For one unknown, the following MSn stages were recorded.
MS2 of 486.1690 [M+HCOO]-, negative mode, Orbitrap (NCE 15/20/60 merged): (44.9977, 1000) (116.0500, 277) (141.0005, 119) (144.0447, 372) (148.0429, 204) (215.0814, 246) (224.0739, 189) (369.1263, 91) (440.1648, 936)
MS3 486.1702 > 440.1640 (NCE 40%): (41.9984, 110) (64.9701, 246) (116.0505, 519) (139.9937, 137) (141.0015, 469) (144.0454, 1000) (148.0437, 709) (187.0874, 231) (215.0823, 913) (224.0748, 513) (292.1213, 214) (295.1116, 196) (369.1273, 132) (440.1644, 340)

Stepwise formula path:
C24H28N3O6S- -(CH2O2)-> C23H26N3O4S-
Question: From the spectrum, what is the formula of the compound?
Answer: C23H27N3O4S
Question: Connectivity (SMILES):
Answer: CCNC(=O)C1Cc2ccccc2N1C(=O)c1ccc(S(=O)(=O)N2CCCCC2)cc1
